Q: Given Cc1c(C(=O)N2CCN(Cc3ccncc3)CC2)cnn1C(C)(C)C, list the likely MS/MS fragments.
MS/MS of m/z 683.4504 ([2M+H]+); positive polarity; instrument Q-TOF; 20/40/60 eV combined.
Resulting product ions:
peak	mass	Abund	assignment
1	109.0408	0.35	C5H5N2O+
2	165.0997	0.26
3	178.1332	0.27	C10H16N3+
4	286.1662	0.19	C15H20N5O+
5	342.2297	1.00	C19H28N5O+
